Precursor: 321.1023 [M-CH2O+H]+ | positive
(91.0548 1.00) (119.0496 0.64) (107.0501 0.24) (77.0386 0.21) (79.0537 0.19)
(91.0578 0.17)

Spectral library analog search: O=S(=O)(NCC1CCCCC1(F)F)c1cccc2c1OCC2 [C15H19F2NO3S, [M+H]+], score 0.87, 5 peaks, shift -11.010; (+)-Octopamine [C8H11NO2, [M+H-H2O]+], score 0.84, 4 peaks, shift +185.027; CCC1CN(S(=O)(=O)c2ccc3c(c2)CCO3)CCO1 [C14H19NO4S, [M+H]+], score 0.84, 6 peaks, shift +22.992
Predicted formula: C15H18N4O4S
Fragmentation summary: 119.0496 C8H7O+; 107.0501 C7H7O+; 91.0548 C7H7+; 79.0537 C6H7+; 77.0386 C6H5+
Going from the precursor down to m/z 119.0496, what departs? C6H10N4O2S
Key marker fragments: 91.0548 = benzyl/tropylium, 77.0386 = phenyl
Any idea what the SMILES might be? COC1CN(S(=O)(=O)c2ccc3c(c2)CCO3)CC1c1c[nH]nn1
Compound: 4-[(3S,4S)-1-(2,3-dihydro-1-benzofuran-5-sulfonyl)-4-methoxypyrrolidin-3-yl]-1H-1,2,3-triazole
MS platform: Bruker timsTOF Pro 2
Energy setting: 60 eV
Collision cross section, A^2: 175.2
